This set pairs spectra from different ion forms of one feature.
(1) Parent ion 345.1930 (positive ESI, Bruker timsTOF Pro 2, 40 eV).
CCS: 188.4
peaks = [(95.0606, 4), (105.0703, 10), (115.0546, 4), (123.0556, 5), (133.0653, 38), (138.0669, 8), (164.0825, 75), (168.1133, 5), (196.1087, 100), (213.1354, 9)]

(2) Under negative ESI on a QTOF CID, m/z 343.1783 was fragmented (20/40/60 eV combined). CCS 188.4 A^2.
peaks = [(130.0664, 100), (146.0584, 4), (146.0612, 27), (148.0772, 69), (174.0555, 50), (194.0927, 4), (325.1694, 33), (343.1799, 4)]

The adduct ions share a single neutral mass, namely 344.1857 from 345.1930 as [M+H]+, 344.1856 from 343.1783 as [M-H]-.
1. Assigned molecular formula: C18H24N4O3
2. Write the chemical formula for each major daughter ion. from the [M-H]- precursor, 325.1694 C18H21N4O2-, 174.0555 C10H8NO2-, 148.0772 C9H10NO-, 146.0612 C9H8NO-, 130.0664 C9H8N-
3. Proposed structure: COCCn1nc(C)c(NC(=O)NC2c3ccccc3CC2O)c1C
4. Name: 1-[(1S,2R)-2-hydroxy-2,3-dihydro-1H-inden-1-yl]-3-[1-(2-methoxyethyl)-3,5-dimethyl-1H-pyrazol-4-yl]urea
